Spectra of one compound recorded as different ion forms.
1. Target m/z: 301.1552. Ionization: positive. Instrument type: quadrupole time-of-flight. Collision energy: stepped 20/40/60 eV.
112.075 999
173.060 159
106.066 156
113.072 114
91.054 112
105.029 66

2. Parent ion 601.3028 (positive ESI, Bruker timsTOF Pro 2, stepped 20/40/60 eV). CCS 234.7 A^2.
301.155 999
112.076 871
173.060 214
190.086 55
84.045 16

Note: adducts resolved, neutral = 300.1479 from 301.1552 as [M+H]+; 300.1478 from 601.3028 as [2M+H]+.
{"formula": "C17H20N2O3", "fragments": "from the [2M+H]+ precursor, 301.155 C17H21N2O3+; 190.086 C11H12NO2+; 173.060 C11H9O2+; 112.076 C6H10NO+", "smiles": "CCN1CC(NC(=O)c2coc3cc(C)c(C)cc23)CC1=O"}
